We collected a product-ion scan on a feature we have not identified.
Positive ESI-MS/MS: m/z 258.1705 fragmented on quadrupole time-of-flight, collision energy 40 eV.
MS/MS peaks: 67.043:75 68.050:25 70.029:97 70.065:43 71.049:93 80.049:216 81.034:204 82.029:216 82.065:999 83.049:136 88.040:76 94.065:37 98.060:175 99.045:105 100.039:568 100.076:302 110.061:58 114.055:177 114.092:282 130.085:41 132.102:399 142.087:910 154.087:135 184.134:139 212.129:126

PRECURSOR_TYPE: [M+H]+. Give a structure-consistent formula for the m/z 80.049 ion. C5H6N+. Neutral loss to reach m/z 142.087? C6H12O2. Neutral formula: C13H23NO4. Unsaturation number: 3. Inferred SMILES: CCOC1CC(C(=O)N2CC(OC)CC2CO)C1.
